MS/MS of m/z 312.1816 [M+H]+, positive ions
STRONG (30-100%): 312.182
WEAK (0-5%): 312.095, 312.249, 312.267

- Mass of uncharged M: 311.1746
- Which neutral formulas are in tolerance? C17H21N5O (-0.9 ppm), C14H30FNOS2 (-3.1 ppm), C12H21F4N5 (+3.3 ppm), C14H27F2NO2S (+4.1 ppm); 10 CHNOPSFCl formulas within 5 ppm
- what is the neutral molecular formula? C17H21N5O
- Which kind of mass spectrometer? Orbitrap ID-X
- CE: NCE 20
